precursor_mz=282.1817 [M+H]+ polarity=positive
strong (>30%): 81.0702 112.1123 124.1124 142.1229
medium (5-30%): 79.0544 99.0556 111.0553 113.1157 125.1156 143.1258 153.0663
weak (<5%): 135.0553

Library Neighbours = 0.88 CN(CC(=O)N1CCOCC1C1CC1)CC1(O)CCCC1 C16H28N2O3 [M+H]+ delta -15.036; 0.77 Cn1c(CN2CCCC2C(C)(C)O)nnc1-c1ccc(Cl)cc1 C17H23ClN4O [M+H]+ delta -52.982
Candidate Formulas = C14H23N3O3 (+1.7 ppm), C12H25F2N3S (+2.5 ppm), C13H28ClNO3 (-4.8 ppm), C8H24N7O2P (+5.4 ppm); 10 CHNOPSFCl formulas within 10 ppm
Formula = C14H23N3O3
Fragments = 153.0663 C7H9N2O2+; 142.1229 C8H16NO+; 124.1124 C8H14N+; 112.1123 C7H14N+; 111.0553 C5H7N2O+; 99.0556 C4H7N2O+; 81.0702 C6H9+; 79.0544 C6H7+
Groups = amide, alcohol, tertiary amine
Smiles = Cc1cc(NC(=O)CCN(C)CC2(O)CCCC2)no1
Instrument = Bruker timsTOF Pro 2
Collision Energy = 40 eV
Ccs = 168.0
